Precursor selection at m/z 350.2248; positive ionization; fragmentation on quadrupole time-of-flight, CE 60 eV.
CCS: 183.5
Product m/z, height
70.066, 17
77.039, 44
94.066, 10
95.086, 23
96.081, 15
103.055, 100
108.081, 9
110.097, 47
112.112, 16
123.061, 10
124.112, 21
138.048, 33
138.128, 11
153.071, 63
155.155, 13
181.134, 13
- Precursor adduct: [M+H]+
- Best-fit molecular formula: C19H28FN3O2
- Key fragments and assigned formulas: 153.071 C9H10FO+, 124.112 C8H14N+, 112.112 C7H14N+, 110.097 C7H12N+, 103.055 C8H7+, 96.081 C6H10N+, 95.086 C7H11+, 70.066 C4H8N+
- Can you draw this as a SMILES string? COc1cccc(F)c1C(C)NC(=O)N1CCCC2CN(C)CCC21
- Any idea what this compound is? N-[1-(2-fluoro-6-methoxyphenyl)ethyl]-6-methyl-decahydro-1,6-naphthyridine-1-carboxamide
